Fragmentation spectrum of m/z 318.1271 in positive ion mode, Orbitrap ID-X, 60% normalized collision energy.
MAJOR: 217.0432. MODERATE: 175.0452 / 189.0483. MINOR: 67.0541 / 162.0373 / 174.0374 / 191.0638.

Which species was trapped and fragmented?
[M+H]+
Theoretical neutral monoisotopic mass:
317.1198
What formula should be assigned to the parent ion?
C16H20N3O2S+
Top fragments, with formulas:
217.0432 C11H9N2OS+; 189.0483 C10H9N2S+; 175.0452 C10H9NS+; 162.0373 C9H8NS+
Any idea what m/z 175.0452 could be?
C10H9NS+
Which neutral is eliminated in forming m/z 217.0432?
C5H11NO
What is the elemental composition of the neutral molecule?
C16H19N3O2S
Double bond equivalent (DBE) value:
9
Anyone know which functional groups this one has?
urea, pyridine, thiophene
SMILES:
O=C(NCc1ccnc(-c2cccs2)c1)NC1CCOCC1
